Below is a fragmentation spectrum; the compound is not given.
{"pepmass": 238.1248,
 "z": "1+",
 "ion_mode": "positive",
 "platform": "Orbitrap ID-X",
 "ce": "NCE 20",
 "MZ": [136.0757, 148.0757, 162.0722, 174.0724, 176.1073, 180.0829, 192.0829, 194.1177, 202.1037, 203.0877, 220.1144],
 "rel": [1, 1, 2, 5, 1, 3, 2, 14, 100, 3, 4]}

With [M+H]+ as the ion type, we get M = 238.1248 - 1.0073 = 237.1175.
The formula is C11H16BNO4 (+1.2 ppm, RDBE 5).
Fragments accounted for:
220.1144 C11H15BNO3+, loss of water (H2O)
202.1037 C11H13BNO2+, loss of two waters (H4O2)
194.1177 C11H16NO2+, loss of BHO2
174.0724 C9H9BNO2+, loss of C2H8O2
Can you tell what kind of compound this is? Benzenoids > Phenol ethers
The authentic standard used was Epetraborole, C11H16BNO4, SMILES NCC1OB(O)c2c(OCCCO)cccc21.
